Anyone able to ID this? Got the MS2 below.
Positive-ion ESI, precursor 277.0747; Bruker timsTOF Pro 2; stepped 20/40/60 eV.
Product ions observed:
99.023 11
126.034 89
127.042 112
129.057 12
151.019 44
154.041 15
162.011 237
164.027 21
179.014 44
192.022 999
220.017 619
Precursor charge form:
[M+H]+
Which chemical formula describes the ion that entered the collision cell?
C14H14ClN2O2+
Precursor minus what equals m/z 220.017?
C3H7N
Write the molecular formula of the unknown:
C14H13ClN2O2
Annotation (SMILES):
O=C(COc1ccc(Cl)c2cccnc12)NC1CC1
Substance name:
2-[(5-chloroquinolin-8-yl)oxy]-N-cyclopropylacetamide
